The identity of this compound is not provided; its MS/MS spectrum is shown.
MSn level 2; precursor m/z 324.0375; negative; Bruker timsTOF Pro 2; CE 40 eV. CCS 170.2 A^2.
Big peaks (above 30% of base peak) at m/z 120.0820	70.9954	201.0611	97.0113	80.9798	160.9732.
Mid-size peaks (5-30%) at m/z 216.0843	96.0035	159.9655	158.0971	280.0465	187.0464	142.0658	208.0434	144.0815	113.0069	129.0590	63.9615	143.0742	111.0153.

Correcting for [M-H]-, the parent compound comes out at 324.0375 + 1.0073 = 325.0448 Da.
Candidate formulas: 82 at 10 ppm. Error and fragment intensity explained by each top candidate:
C13H13FN3O2PS -0.7 ppm, 100%
C14H15NO4S2 +1.6 ppm, 100%
C10H14F2N3O3PS -4.2 ppm, 100%
Equal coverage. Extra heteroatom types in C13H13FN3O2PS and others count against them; C14H15NO4S2 stands (+1.6 ppm, RDBE 8).
Main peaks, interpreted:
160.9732 C5H5O2S2-, loss of C9H9NO2
120.0820 C8H10N-, loss of C6H4O4S2
97.0113 C5H5S-, loss of C9H9NO4S
96.0035 C5H4S-, loss of C9H10NO4S
80.9798 C4HS-, loss of C10H13NO4S
Substructures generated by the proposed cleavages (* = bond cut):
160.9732 *c1sc(S(*)(=O)=O)cc1C
120.0820 *Nc1ccccc1CC
97.0113 *c1cc(C)c(*)s1
96.0035 *c1cc(C)c(*)s1
Hence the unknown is CCc1ccccc1NS(=O)(=O)c1cc(C)c(C(=O)O)s1, corresponding to C14H15NO4S2.
